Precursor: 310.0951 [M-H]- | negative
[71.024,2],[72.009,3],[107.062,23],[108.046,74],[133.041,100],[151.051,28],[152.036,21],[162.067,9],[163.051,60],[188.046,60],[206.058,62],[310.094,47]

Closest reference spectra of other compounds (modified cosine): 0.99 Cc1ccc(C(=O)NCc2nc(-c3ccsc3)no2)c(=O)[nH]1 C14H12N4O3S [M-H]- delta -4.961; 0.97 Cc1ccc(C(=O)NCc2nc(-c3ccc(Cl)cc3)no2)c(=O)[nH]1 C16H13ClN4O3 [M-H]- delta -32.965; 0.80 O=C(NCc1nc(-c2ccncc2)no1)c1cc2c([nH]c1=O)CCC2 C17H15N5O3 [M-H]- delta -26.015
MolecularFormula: C15H13N5O3
Top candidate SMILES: Cc1ccc(C(=O)NCc2nc(-c3cccnc3)no2)c(=O)[nH]1
Which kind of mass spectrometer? Bruker timsTOF Pro 2
CE: stepped 20/40/60 eV
CCS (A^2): 179.0
